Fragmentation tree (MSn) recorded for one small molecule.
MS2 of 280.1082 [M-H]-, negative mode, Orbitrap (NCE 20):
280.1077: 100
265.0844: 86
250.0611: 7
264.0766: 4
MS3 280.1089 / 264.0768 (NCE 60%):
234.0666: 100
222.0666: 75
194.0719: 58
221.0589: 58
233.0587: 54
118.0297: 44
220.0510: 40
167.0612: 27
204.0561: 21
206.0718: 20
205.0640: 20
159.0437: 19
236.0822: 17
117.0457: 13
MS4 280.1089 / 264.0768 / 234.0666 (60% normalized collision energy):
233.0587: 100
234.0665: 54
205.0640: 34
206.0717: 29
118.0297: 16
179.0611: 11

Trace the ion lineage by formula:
C16H14N3O2-, minus CH4 gives C15H10N3O2-, minus CH2O gives C14H8N3O-
FORMULA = C16H15N3O2
SMILES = COc1cc2ncnc(Nc3ccccc3)c2cc1OC
NAME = 6,7-dimethoxy-N-phenylquinazolin-4-amine
